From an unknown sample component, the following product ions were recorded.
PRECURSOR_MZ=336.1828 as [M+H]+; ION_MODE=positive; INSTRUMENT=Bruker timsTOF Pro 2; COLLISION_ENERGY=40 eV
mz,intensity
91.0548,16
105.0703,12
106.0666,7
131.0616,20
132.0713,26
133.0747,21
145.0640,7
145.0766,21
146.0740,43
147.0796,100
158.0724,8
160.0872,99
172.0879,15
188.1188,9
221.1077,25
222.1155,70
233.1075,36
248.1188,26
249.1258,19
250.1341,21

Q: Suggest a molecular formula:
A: C19H21N5O
Q: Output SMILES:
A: Cc1ccc(-n2nnnc2N2CCCOC(c3ccccc3)C2)cc1
